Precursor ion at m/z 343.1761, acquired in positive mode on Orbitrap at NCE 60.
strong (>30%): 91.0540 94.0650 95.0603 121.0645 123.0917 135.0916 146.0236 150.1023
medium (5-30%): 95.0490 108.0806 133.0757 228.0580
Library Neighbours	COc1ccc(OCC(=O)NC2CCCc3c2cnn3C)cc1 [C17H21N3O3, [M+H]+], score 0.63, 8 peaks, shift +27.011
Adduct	[M+H]+
Formula	C18H22N4O3
Fragments	135.0916 C8H11N2+, 123.0917 C7H11N2+, 121.0645 C8H9O+
Smiles	CCOC(=O)c1ccc(NC(=O)N2CCC(c3cnn(C)c3)C2)cc1
